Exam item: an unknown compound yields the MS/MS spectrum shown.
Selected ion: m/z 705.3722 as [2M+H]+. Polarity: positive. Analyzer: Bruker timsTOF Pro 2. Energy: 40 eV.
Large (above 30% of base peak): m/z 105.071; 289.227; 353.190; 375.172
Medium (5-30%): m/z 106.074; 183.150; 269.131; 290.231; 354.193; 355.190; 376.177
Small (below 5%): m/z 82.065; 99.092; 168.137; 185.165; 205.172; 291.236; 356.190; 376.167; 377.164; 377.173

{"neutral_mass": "352.1821", "precursor_ion": "C36H57N4O6S2+", "fragments": "269.131 C13H21N2O2S+, 185.165 C10H21N2O+, 183.150 C10H19N2O+, 105.071 C8H9+", "formula": "C18H28N2O3S", "rdbe": "6", "groups": "amide, sulfonamide, benzene ring, piperidine", "smiles": "Cc1ccccc1CS(=O)(=O)NC1CCN(C(=O)CC(C)C)CC1"}
